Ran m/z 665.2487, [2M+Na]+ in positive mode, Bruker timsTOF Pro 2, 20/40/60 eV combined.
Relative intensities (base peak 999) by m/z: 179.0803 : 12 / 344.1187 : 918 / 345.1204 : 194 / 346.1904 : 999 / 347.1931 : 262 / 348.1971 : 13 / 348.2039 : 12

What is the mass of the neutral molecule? 321.1289
Formula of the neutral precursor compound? C16H17F2N3O2
Resolved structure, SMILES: Cn1nc(C(=O)N2CCc3ccccc3C2CO)cc1C(F)F
